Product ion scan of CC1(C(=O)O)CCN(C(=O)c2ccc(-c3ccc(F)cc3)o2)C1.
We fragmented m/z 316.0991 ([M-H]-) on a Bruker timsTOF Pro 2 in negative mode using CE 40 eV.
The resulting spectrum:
m/z;I;annotation
161.0402;100;
141.0339;19;C10H5O-
119.0303;6;
CCS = 179.8
